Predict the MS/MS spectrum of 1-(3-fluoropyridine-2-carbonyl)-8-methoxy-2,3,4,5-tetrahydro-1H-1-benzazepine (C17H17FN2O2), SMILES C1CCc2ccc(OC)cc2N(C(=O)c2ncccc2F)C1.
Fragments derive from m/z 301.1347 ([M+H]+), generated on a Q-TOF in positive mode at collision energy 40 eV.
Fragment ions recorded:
mz	Int.
135.0807	1.00
105.0701	0.09
161.0965	0.06
91.0546	0.06
146.0727	0.05
96.0246	0.04
79.0545	0.03
124.0195	0.03
